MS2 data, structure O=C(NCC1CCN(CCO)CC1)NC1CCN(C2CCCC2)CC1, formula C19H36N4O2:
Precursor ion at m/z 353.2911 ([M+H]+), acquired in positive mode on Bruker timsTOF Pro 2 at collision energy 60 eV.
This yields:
67.0548 7
69.0698 15
74.0596 4
79.0540 5
81.0705 7
82.0655 17
84.0810 100
88.0755 9
96.0812 10
98.0963 18
110.0600 7
120.0806 6
124.1121 7
127.0870 47
141.1003 5
142.1231 78
152.1439 30
167.1184 69
185.1290 82
195.1504 33
CCS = 190.3
